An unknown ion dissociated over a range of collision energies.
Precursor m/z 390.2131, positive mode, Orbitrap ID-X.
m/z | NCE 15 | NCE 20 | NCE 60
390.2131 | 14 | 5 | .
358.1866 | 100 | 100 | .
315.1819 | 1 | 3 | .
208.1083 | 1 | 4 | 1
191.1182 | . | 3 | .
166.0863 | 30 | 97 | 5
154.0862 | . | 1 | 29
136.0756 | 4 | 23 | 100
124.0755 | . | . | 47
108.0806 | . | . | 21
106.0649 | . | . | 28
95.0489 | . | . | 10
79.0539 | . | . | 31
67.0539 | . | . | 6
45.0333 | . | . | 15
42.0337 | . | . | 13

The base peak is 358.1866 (C18H24N5O3+) when the collision energy is low and 136.0756 (C8H10NO+) when it is high.
ADDUCT: [M+H]+
FRAGMENTS: 358.1866 C18H24N5O3+; 166.0863 C9H12NO2+; 154.0862 C8H12NO2+; 136.0756 C8H10NO+; 124.0755 C7H10NO+; 108.0806 C7H10N+; 106.0649 C7H8N+; 45.0333 C2H5O+
FORMULA: C19H27N5O4
SMILES: COCc1cnc(OC)c(CNC2CCN(c3cc(=O)n(C)c(=O)n3C)C2)c1
